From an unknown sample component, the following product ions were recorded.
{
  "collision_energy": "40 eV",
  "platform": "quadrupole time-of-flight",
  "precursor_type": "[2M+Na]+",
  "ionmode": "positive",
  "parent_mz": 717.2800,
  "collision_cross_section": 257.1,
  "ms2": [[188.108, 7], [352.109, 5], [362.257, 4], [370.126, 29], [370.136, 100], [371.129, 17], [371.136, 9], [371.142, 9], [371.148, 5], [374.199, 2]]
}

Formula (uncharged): C18H19F2N3O2. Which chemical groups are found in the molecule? amide, benzene ring, pyridine, morpholine. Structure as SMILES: O=C(NCc1ccc(C(F)F)cc1)c1cc(N2CCOCC2)ccn1.
